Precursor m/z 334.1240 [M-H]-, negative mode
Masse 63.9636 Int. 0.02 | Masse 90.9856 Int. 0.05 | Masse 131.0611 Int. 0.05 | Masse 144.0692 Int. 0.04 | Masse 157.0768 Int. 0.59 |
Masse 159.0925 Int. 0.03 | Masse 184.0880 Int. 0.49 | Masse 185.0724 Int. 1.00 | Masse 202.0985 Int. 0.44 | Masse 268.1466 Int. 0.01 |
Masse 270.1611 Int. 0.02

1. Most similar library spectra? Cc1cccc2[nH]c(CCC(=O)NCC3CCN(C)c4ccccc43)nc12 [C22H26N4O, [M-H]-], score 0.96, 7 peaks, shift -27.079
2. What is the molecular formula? C16H21N3O3S
3. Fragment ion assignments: 202.0985 C11H12N3O-; 185.0724 C11H9N2O-; 184.0880 C11H10N3-; 157.0768 C10H9N2-; 131.0611 C8H7N2-
4. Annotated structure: Cc1cccc2[nH]c(CCC(=O)NCC3CCCS3(=O)=O)nc12
5. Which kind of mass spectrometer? Bruker timsTOF Pro 2
6. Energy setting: 40 eV
7. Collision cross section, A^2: 172.8
